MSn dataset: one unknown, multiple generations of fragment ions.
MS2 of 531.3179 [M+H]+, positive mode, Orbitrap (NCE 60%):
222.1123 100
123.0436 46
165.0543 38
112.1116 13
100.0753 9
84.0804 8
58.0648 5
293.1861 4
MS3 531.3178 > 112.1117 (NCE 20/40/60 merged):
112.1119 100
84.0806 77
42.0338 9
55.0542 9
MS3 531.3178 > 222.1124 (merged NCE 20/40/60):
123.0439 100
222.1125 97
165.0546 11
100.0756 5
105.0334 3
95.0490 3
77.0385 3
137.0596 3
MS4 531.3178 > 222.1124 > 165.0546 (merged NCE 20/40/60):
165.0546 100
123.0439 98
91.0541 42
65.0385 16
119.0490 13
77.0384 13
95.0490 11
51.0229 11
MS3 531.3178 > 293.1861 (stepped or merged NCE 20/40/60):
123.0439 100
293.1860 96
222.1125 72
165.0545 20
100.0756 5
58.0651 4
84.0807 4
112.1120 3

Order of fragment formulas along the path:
C28H43N4O6+ -(C21H29N3O6)-> C7H14N+
C28H43N4O6+ -(C16H27N3O3)-> C12H16NO3+ -(C3H7N)-> C9H9O3+
C28H43N4O6+ -(C12H18N2O3)-> C16H25N2O3+
Q: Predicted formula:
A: C28H42N4O6
Q: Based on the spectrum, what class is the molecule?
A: Benzenoids / Phenols
Q: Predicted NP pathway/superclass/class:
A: Alkaloids > Ornithine alkaloids
Q: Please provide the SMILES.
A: NCCCN(CCCCNCCCNC(=O)CCc1ccc(O)c(O)c1)C(=O)CCc1ccc(O)c(O)c1
Q: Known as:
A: Kukoamine B
Q: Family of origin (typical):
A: Solanaceae
